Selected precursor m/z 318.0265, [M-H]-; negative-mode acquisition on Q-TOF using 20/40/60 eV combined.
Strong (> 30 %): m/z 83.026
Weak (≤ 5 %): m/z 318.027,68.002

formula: C12H9ClF3N3O2
fragments: 83.026 C3H3N2O-
smiles: Cc1nc(CNC(=O)c2cc(Cl)cc(C(F)(F)F)c2)no1
